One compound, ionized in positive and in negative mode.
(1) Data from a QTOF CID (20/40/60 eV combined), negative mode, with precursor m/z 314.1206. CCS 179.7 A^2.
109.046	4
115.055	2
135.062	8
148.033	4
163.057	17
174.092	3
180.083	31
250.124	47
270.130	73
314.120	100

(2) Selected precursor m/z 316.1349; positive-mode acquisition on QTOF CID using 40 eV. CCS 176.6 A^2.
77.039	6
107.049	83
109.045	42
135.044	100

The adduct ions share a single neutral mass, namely 315.1279 from 314.1206 as [M-H]-; 315.1276 from 316.1349 as [M+H]+.
Q: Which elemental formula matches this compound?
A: C18H18FNO3
Q: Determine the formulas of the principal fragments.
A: from the [M+H]+ precursor, 135.044 C8H7O2+; 109.045 C7H6F+; 107.049 C7H7O+; 77.039 C6H5+
Q: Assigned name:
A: 4-({2-[(3-fluorophenyl)methyl]propanamido}methyl)benzoic acid
Q: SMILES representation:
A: CC(Cc1cccc(F)c1)C(=O)NCc1ccc(C(=O)O)cc1
